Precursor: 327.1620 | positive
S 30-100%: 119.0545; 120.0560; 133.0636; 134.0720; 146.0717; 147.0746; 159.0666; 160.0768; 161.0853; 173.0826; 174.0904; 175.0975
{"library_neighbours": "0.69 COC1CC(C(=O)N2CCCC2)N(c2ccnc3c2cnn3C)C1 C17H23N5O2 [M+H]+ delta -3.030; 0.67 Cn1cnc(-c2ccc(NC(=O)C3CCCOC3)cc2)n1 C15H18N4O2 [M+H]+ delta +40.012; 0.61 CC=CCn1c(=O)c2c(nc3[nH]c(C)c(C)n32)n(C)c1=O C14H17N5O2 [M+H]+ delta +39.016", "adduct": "[M+H]+", "formula": "C18H19FN4O", "fragments": "173.0826 C9H9N4+; 160.0768 C10H10NO+; 146.0717 C8H8N3+; 133.0636 C9H9O+; 120.0560 C6H6N3+", "smiles": "CCc1c[nH]c2ncnc(N3CCOC(c4ccccc4F)C3)c12", "name": "4-{5-ethyl-7H-pyrrolo[2,3-d]pyrimidin-4-yl}-2-(2-fluorophenyl)morpholine", "instrument": "Bruker timsTOF Pro 2", "collision_energy": "60 eV", "ccs": "177.8"}
